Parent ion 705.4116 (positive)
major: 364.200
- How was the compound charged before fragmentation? [2M+Na]+
- what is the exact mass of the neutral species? 341.2103
- Candidate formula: C20H27N3O2
- Annotate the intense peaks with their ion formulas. 364.200 C20H27N3NaO2+
- MS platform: Bruker timsTOF Pro 2
- Which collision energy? 60 eV
- Collision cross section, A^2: 273.8
